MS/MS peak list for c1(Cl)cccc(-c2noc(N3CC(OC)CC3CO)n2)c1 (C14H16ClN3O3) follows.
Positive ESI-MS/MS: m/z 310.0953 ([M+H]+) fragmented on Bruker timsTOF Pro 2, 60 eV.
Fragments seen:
67.042 / 21 <C4H5N+> | 70.029 / 9 <C3H4NO+> | 74.016 / 6 <C6H2+> | 75.024 / 21 <C6H3+> | 80.050 / 78 <C5H6N+> | 82.030 / 23 | 82.066 / 50 <C5H8N+> | 99.000 / 6 | 100.040 / 13 | 111.000 / 100 <C6H4Cl+> | 126.056 / 10
CCS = 171.5
